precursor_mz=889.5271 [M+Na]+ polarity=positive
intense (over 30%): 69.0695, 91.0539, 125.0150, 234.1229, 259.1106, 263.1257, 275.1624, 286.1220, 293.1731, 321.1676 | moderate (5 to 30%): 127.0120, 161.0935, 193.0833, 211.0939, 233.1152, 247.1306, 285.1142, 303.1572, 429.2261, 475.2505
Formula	C47H78O14
Fragments	293.1731 C15H26NaO4+; 275.1624 C15H24NaO3+; 263.1257 C13H20NaO4+
Class	Lipids and lipid-like molecules > Fatty Acyls > Fatty acids and conjugates
Smiles	COC1CCC(OC2CC(C3(C)CCC4(CC(O)C(C)C(C(C)C=C(C)C(=O)C(C)CC(C)C(=O)O)O4)O3)OC3(OC(C4OC(O)(CO)C(C)CC4C)CC3C)C2C)OC1C
Name	Dianemycin
Reported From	Streptomyces bingchenggensis, Streptomyces nanchangensis, Streptomyces milbemycinicus
Instrument	Orbitrap ID-X
Collision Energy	NCE 20/45/60 merged
